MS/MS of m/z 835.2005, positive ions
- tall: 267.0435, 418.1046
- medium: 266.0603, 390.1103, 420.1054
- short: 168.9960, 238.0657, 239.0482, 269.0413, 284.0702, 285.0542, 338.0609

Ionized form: [2M+H]+
What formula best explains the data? C17H18F3N3O4S
Can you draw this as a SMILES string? c1(S(=O)(=O)N2CCNC(=O)C2)cccc(C(=O)NC(CC#C)CC(F)(F)F)c1
Which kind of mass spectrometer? Bruker timsTOF Pro 2
Collision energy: 20/40/60 eV combined
CCS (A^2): 276.8
